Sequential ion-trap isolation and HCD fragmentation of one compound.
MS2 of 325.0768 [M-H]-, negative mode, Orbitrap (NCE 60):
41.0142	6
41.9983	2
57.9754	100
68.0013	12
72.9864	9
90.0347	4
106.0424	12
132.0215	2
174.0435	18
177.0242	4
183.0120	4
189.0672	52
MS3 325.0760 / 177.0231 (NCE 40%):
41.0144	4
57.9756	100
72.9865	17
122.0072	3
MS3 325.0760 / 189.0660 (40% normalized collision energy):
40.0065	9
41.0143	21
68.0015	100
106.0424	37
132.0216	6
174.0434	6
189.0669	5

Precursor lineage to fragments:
C16H13N4O2S-, minus C9H8O2 gives C7H5N4S-
formula: C16H14N4O2S
smiles: COc1ccc(CC(=O)Nc2nnc(-c3cccnc3)s2)cc1
name: EiM08-38386
